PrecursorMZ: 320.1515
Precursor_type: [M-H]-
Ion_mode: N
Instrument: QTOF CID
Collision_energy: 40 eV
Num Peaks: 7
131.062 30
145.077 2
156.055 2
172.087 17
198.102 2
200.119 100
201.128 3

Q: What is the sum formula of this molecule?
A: C18H19N5O
Q: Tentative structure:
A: Cc1ccc2[nH]c(C3CCCN3C(=O)Nc3ccncc3)nc2c1
